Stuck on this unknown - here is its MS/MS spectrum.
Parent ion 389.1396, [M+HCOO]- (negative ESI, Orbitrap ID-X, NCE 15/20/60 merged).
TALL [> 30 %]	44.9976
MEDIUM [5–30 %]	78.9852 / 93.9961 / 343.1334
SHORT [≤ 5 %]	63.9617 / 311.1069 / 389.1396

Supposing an [M+HCOO]- ion, M works out to 389.1396 - 44.9982 = 344.1414 Da.
35 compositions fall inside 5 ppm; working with C15H24N2O5S (+2.3 ppm; RDBE 5).
Product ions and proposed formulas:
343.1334 C15H23N2O5S-, loss of formic acid from the adduct (CH2O2)
311.1069 C14H19N2O4S-, loss of C2H6O3
These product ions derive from COC1(CNC(=O)c2cc(C)oc2C)CCN(S(C)(=O)=O)CC1, molecular formula C15H24N2O5S.
